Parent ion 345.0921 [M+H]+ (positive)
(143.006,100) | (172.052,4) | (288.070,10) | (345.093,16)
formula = C17H14ClFN4O
smiles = n1c(C(=O)N(C)Cc2c(F)cccc2Cl)cnn1-c1ccccc1
instrument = Bruker timsTOF Pro 2
collision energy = 20 eV
ccs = 176.6
